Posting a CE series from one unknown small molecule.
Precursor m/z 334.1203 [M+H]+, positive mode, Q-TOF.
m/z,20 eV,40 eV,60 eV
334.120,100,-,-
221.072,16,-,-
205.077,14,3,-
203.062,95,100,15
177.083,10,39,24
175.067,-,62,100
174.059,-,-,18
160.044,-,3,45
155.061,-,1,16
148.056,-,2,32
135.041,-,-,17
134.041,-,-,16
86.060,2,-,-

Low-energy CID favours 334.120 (C16H17FN3O4+), whereas high-energy CID favours 175.067 (C10H8FN2+).
1. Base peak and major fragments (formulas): 205.077 C11H10FN2O+, 203.062 C11H8FN2O+, 177.083 C10H10FN2+, 175.067 C10H8FN2+, 174.059 C10H7FN2+, 160.044 C9H5FN2+
2. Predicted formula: C16H16FN3O4
3. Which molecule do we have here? 4-(7-fluoro-2,3-dimethylquinoxaline-5-carbonyl)morpholine-2-carboxylic acid
4. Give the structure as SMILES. Cc1nc2cc(F)cc(C(=O)N3CCOC(C(=O)O)C3)c2nc1C
